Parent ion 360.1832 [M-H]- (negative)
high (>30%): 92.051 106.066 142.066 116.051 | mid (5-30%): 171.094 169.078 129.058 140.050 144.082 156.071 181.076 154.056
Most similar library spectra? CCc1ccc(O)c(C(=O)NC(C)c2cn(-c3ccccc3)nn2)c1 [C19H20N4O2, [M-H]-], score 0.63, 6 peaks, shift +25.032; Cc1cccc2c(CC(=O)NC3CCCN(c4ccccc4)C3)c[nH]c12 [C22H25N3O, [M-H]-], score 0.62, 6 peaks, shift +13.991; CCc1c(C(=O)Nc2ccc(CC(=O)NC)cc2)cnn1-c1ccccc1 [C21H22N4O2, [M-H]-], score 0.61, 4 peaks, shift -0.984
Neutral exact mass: 361.1903
Which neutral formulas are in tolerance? C21H23N5O (+0.6 ppm), C15H28ClF4N3 (-0.9 ppm), C11H29F2N7S2 (+3.0 ppm), C16H23F4N5 (+4.2 ppm), C19H33Cl2NO (-9.5 ppm); 43 CHNOPSFCl formulas within 10 ppm
Composition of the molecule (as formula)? C21H23N5O
Q: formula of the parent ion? C21H22N5O-
Write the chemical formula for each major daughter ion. 171.094 C11H11N2-, 169.078 C11H9N2-, 144.082 C10H10N-, 142.066 C10H8N-, 129.058 C9H7N-, 116.051 C8H6N-, 106.066 C7H8N-, 92.051 C6H6N-
Top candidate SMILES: Cc1ccccc1NC(=O)C(C)N1CCc2c(nnn2-c2ccccc2)C1
MS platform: Bruker timsTOF Pro 2
CE: 60 eV
CCS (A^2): 190.2
